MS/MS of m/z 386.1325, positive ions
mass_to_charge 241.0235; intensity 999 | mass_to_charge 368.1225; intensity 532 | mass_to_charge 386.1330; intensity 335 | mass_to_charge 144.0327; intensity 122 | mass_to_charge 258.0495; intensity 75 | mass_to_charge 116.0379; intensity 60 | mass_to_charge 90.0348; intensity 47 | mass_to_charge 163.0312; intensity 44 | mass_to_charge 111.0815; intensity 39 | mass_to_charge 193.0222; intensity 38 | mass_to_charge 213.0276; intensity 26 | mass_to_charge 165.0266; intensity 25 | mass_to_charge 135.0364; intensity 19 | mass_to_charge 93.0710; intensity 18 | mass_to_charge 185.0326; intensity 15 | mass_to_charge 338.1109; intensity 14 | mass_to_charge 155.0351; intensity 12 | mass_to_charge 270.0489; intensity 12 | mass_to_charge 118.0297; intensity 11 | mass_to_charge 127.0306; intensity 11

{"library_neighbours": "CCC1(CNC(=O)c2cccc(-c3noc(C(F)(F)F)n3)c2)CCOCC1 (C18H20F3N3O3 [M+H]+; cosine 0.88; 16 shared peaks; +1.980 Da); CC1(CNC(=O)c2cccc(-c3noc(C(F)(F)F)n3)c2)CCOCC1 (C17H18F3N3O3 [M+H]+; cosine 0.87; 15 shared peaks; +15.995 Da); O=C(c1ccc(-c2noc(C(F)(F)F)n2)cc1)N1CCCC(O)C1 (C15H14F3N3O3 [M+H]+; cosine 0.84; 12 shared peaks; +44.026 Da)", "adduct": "[M+H]+", "formula": "C17H18F3N3O4", "fragments": "368.1225 C17H17F3N3O3+; 258.0495 C10H7F3N3O2+; 111.0815 C7H11O+", "smiles": "n1oc(C(F)(F)F)nc1-c1cccc(C(=O)NCC2(CO)CCOCC2)c1", "instrument": "Bruker timsTOF Pro 2", "collision_energy": "20/40/60 eV combined", "ccs": "191.1"}
